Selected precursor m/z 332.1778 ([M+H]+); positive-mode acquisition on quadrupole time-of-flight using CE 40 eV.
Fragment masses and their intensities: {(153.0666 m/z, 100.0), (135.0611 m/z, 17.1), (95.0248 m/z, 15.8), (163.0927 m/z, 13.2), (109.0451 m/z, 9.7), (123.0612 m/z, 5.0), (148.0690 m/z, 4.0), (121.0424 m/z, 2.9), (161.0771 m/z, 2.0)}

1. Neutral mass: 331.1696
2. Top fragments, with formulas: 163.0927 C11H12F+; 153.0666 C7H9N2O2+; 135.0611 C9H8F+; 123.0612 C8H8F+; 109.0451 C7H6F+
3. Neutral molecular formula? C18H22FN3O2
4. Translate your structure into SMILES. COCCn1ccc(C(=O)N2CC(C)CC2c2ccccc2F)n1
5. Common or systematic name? 3-[2-(2-fluorophenyl)-4-methylpyrrolidine-1-carbonyl]-1-(2-methoxyethyl)-1H-pyrazole
